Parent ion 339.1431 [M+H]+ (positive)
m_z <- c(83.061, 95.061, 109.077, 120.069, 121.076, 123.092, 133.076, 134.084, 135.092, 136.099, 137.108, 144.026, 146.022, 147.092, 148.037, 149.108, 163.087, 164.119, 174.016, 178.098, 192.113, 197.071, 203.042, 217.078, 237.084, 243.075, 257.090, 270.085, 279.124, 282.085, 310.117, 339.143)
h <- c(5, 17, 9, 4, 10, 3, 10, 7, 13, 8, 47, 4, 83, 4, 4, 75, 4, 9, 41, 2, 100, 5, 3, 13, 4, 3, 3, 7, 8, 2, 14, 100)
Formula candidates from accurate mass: C16H17F3N4O (+1.1 ppm), C11H15FN10O2 (-1.6 ppm), C10H22N6O5S (-4.2 ppm), C11H18N10OS (-8.1 ppm), C14H19FN6OS (+9.8 ppm); 60 CHNOPSFCl formulas within 10 ppm. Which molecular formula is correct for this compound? C16H17F3N4O. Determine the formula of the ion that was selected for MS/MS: C16H18F3N4O+. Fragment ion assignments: 192.113 C10H14N3O+, 149.108 C9H13N2+, 146.022 C6H3F3N+. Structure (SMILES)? Cn1ccnc1C1CCCN(C(=O)c2ncccc2C(F)(F)F)C1. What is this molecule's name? 2-[3-(1-methyl-1H-imidazol-2-yl)piperidine-1-carbonyl]-3-(trifluoromethyl)pyridine. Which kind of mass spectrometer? Bruker timsTOF Pro 2. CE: 40 eV. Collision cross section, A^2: 168.2.
